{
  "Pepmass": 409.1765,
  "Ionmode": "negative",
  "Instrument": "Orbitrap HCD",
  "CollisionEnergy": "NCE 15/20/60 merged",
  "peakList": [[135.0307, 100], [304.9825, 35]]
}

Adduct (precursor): [M+Cl]-. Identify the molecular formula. C18H26N6O3. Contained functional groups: lactam, methoxy, pyrazole, pyrimidine. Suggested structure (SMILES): CCOc1cc(NCC2CC(=O)N(CCOC)C2c2cnn(C)c2)ncn1.
